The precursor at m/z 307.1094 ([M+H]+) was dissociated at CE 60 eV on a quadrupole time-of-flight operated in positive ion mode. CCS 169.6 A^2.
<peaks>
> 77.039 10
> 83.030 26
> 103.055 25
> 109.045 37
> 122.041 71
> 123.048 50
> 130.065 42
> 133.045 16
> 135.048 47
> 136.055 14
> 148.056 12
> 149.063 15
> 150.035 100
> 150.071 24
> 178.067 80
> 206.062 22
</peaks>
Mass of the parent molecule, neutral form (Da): 306.1016
Formulas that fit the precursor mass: C15H15FN2O4 (+1.8 ppm), C12H20Cl2N4O (+2.3 ppm), C11H19F4O3P (+4.3 ppm), C6H14F4N8S (+7.5 ppm); 54 CHNOPSFCl formulas within 10 ppm
Give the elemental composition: C15H15FN2O4
Looking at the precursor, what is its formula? C15H16FN2O4+
What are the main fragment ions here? 178.067 C10H9FNO+, 150.035 C8H5FNO+, 122.041 C7H5FN+
Motif-indicating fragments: 109.045 = fluorobenzyl
Groups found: carboxylic acid, amide, lactam, benzene ring, aryl fluoride
Give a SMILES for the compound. O=C(NC1(C(=O)O)CC1)c1cc(N2CCCC2=O)ccc1F
Library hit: 1-[2-fluoro-5-(2-oxopyrrolidin-1-yl)benzamido]cyclopropane-1-carboxylic acid
